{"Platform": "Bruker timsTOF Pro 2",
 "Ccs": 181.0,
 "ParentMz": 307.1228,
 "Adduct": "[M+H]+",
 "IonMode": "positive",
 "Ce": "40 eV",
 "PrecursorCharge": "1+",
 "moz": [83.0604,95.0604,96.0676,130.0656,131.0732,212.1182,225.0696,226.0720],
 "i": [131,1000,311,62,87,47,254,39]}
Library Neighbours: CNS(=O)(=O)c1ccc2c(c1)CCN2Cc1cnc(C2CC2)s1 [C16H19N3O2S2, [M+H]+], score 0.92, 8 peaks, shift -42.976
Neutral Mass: 306.1150
Formula: C14H18N4O2S
Fragments: 225.0696 C10H13N2O2S+; 212.1182 C13H14N3+; 131.0732 C9H9N+; 130.0656 C9H8N+; 95.0604 C5H7N2+; 83.0604 C4H7N2+
Groups: aniline nitrogen, sulfonamide, benzene ring, imidazole
Smiles: CNS(=O)(=O)c1ccc2c(c1)CCN2Cc1cncn1C
